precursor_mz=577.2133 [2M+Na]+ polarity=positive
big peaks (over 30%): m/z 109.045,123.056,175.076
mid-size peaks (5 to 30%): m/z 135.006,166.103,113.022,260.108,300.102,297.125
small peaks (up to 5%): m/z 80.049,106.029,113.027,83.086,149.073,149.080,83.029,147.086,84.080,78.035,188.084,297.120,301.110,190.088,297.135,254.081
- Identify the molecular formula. C15H16FNO3
- Which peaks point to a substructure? 109.045 = fluorobenzyl
- Propose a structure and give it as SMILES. c1(CN(C(=O)C2CC2C(=O)O)C2CC2)cccc(F)c1
- Which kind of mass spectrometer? Bruker timsTOF Pro 2
- Which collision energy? 60 eV
- Collision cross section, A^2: 223.5
